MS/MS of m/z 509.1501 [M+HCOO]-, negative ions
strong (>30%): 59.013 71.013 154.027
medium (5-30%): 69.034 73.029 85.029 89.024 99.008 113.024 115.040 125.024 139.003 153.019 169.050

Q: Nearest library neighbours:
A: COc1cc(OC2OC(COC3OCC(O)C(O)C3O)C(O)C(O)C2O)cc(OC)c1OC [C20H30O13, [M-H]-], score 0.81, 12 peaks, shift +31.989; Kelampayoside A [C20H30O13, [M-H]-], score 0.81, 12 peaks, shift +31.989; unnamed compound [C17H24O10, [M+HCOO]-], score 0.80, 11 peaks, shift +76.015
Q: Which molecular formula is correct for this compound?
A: C19H28O13
Q: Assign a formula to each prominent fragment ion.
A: 154.027 C7H6O4-; 153.019 C7H5O4-; 139.003 C6H3O4-; 125.024 C6H5O3-; 89.024 C3H5O3-; 73.029 C3H5O2-; 71.013 C3H3O2-; 59.013 C2H3O2-
Q: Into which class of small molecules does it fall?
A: Organooxygen compounds / Carbohydrates and carbohydrate conjugates
Q: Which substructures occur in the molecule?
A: phenol; alcohol; methoxy; glycoside; benzene ring
Q: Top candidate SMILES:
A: COc1cc(OC2OC(COC3OCC(O)(CO)C3O)C(O)C(O)C2O)cc(OC)c1O
Q: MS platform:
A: Orbitrap ID-X
Q: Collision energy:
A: NCE 60%
